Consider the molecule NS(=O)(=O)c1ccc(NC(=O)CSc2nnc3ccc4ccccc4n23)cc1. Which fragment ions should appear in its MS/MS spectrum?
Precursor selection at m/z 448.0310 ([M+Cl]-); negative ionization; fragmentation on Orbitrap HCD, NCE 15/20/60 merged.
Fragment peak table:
BEGIN PEAKS
77.965 ... 9 = NO2S-
168.056 ... 88
187.984 ... 18
200.028 ... 81
259.099 ... 9
338.070 ... 19
412.054 ... 100 = C18H14N5O3S2-
END PEAKS
